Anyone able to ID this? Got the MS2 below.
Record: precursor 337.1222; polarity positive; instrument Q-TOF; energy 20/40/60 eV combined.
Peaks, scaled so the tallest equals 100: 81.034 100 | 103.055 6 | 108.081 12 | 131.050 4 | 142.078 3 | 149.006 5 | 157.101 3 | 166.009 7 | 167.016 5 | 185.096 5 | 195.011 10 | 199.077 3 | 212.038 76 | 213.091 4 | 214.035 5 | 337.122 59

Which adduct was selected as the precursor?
[M+H]+
Which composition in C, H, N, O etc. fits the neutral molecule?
C16H20N2O4S
What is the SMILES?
O=S(N)(=O)c1cc(C(=O)N(CC)Cc2ccoc2)cc(C)c1C
